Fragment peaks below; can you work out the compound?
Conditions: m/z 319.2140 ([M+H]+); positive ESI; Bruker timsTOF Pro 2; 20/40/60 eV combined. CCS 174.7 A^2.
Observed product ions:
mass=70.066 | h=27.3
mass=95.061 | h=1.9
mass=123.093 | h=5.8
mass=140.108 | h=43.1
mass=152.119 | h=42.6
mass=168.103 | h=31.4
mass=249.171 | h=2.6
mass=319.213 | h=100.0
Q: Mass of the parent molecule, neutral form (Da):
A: 318.2056
Q: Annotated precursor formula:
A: C17H27N4O2+
Q: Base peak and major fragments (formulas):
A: 168.103 C9H14NO2+; 152.119 C8H14N3+; 140.108 C8H14NO+
Q: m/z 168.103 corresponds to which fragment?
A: C9H14NO2+
Q: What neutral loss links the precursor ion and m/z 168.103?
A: C8H13N3
Q: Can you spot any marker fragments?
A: 70.066 = pyrrolinium (proline/pyrrolidine immonium)
Q: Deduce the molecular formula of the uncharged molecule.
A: C17H26N4O2
Q: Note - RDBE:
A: 7
Q: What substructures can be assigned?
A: amide, piperidine, pyrrolidine, imidazole
Q: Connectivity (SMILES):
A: CCCC(=O)N1CCCC1C(=O)N1CCCC(c2ncc[nH]2)C1
